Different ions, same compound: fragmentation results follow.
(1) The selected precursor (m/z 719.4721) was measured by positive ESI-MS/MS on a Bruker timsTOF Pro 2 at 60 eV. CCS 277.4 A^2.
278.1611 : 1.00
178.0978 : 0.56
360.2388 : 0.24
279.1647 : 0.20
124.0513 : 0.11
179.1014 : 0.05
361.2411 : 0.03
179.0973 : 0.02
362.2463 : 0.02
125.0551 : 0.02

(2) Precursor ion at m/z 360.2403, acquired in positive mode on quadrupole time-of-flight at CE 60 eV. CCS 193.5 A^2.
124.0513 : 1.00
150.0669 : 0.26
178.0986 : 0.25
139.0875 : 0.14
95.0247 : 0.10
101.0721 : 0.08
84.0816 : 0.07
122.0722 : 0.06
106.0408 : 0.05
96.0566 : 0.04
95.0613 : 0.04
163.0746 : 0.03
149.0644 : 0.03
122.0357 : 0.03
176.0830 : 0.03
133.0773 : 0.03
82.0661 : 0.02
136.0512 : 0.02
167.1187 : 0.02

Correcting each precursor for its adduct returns 359.2324 from 719.4721 as [2M+H]+, 359.2330 from 360.2403 as [M+H]+.
So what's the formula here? C19H29N5O2
Which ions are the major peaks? from the [2M+H]+ precursor, 360.2388 C19H30N5O2+; 278.1611 C13H20N5O2+; 178.0978 C9H12N3O+; 124.0513 C5H6N3O+
Annotated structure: C1CC(N2CCCNC2=O)CCN1c1cncc(OC2CCCCC2)n1
